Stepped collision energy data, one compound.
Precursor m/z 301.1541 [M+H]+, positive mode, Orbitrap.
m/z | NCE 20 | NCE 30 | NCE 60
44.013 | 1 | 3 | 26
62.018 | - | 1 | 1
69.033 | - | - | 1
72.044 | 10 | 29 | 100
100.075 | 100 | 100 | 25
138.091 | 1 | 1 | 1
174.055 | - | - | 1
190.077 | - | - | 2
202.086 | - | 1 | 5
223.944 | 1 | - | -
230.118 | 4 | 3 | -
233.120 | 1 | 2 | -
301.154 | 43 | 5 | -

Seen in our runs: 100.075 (C5H10NO+) tops the low-energy scan, 72.044 (C3H6NO+) tops the high-energy scan.
1. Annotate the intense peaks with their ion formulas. 100.075 C5H10NO+; 72.044 C3H6NO+
2. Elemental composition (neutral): C17H20N2O3
3. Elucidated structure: O(C(=O)N(CC)CC)c1cc(=O)n2c3c(cccc13)CCC2
4. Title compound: 5-oxo-2,3-dihydro-1H,5H-pyrido[3,2,1-ij]quinolin-7-yl diethylcarbamate
